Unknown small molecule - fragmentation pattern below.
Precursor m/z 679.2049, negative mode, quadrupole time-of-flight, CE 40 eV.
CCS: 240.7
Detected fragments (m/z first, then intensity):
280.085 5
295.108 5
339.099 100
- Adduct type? [2M-H]-
- So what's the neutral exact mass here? 340.1059
- Can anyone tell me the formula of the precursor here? C36H31N4O10-
- Assign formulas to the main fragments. 339.099 C18H15N2O5-; 295.108 C17H15N2O3-
- m/z 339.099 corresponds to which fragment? C18H15N2O5-
- Determine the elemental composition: C18H16N2O5
- Number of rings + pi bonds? 12
- What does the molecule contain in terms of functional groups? carboxylic acid; amide; lactam; benzene ring
- Compound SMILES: CC1Oc2c(cccc2C(=O)NCc2cccc(C(=O)O)c2)NC1=O
- Annotated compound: 3-{[(2-methyl-3-oxo-3,4-dihydro-2H-1,4-benzoxazin-8-yl)formamido]methyl}benzoic acid
